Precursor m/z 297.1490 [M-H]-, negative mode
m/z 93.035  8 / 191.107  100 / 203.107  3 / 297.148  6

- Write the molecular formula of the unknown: C19H22O3
- Determine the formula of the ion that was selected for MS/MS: C19H21O3-
- Determine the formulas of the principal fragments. 203.107 C13H15O2-, 191.107 C12H15O2-, 93.035 C6H5O-
- Which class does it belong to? Phenylpropanoids and polyketides > Diarylheptanoids > Linear diarylheptanoids
- NP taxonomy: Shikimates and Phenylpropanoids > Diarylheptanoids > Linear diarylheptanoids
- Proposed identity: Acerogenin G
- Structure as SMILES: O=C(CCCCc1ccc(O)cc1)CCc1ccc(O)cc1
- Source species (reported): Parthenocissus tricuspidata, Curcuma kwangsiensis and others
- MS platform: Orbitrap ID-X
- CE: NCE 30%
